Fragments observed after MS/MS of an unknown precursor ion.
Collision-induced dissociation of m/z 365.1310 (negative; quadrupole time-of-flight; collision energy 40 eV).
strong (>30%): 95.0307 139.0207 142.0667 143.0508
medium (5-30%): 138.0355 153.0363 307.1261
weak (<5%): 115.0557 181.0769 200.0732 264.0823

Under [M-H]-, neutral M equals 365.1310 + 1.0073 = 366.1383 Da.
Elemental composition C21H19FN2O3 (+0.8 ppm, RDBE 13), picked from 98 formulas within 10 ppm.
Going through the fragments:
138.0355 C7H5FNO-, loss of C14H13NO2
95.0307 C6H4F-, loss of C15H14N2O3
Hit: N-{2-[(4-fluorophenyl)formamido]ethyl}-2-(naphthalen-2-yloxy)acetamide, C21H19FN2O3, O=C(COc1ccc2ccccc2c1)NCCNC(=O)c1ccc(F)cc1
